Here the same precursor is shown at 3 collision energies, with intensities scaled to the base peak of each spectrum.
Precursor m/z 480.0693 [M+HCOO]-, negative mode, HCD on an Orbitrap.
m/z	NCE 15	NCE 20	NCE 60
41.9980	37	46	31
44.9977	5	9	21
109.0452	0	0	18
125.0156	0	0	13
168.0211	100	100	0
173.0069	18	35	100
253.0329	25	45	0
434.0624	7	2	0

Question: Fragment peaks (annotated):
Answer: 109.0452 C7H6F-, 41.9980 CNO-
Question: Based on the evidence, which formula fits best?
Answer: C21H19ClFNO4S
Question: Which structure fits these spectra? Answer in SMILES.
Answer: Cc1cc(S(=O)(=O)C(CNC(=O)Cc2ccc(Cl)cc2)c2ccco2)ccc1F
